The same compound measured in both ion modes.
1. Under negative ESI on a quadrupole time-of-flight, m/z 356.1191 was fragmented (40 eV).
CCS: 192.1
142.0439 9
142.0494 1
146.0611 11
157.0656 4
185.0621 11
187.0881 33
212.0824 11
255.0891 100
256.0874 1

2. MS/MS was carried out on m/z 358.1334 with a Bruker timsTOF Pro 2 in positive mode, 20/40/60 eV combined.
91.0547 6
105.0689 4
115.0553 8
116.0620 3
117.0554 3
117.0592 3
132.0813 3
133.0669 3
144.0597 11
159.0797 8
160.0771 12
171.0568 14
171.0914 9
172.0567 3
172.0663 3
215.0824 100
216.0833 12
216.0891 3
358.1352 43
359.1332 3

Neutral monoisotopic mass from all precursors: 357.1264 from 356.1191 as [M-H]-, 357.1261 from 358.1334 as [M+H]+.
- Which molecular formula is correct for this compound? C17H19N5O2S
- Main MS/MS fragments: from the [M+H]+ precursor, 215.0824 C12H11N2O2+; 171.0914 C11H11N2+; 171.0568 C10H7N2O+; 144.0597 C5H10N3S+; 91.0547 C7H7+
- Report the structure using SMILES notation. Cc1ccc(-c2cc(C(=O)Nc3nnc(C(C)C)s3)[nH]n2)c(O)c1C
